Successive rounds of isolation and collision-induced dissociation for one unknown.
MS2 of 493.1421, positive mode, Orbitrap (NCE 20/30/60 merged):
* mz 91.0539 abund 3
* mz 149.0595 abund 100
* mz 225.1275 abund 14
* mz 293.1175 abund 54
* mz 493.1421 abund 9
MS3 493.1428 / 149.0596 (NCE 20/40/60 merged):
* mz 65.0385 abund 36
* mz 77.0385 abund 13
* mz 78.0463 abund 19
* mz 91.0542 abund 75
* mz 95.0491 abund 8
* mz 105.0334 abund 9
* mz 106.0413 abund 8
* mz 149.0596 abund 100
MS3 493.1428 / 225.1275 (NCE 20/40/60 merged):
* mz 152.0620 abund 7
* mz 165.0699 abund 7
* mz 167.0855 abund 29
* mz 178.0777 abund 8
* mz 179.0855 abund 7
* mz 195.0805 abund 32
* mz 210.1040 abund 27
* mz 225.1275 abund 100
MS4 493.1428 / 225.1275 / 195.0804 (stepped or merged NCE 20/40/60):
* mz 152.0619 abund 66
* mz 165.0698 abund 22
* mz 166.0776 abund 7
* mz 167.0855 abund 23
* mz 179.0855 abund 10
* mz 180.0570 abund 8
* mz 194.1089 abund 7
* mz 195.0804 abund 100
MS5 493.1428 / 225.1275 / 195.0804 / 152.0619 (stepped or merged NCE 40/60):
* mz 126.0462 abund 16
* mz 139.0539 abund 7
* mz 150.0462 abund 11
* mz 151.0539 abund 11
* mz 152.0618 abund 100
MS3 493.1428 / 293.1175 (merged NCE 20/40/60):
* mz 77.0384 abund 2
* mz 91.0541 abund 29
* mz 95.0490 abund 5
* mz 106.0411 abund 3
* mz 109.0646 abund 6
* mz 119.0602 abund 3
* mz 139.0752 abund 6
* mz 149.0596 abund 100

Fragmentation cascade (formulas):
C26H25N2O6S+, minus C17H16N2O4S gives C9H9O2+
C26H25N2O6S+, minus C10H8N2O5S gives C16H17O+, minus C2H6 gives C14H11O+, minus C2H3O gives C12H8+
C26H25N2O6S+, minus C7H8N2O3S gives C19H17O3+
Q: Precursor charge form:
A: [M+H]+
Q: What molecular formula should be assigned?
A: C26H24N2O6S
Q: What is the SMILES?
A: COC(=O)c1sc(N2C(=O)C(=O)C(=C(O)c3ccc(OC)c(C)c3)C2c2ccc(C)cc2)nc1C
